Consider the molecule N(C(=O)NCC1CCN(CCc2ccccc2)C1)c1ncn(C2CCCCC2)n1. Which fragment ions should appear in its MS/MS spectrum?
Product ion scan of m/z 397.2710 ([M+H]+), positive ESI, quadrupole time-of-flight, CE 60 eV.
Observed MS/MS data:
231.1499, 0.06 <C14H19N2O+>;
188.1442, 0.09 <C13H18N+>;
139.0873, 0.05 <C7H11N2O+>;
111.0310, 1.00 <C3H3N4O+>;
105.0707, 0.60 <C8H9+>;
103.0551, 0.04 <C8H7+>;
85.0514, 0.12 <C2H5N4+>;
79.0546, 0.04 <C6H7+>
Ion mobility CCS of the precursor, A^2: 206.3
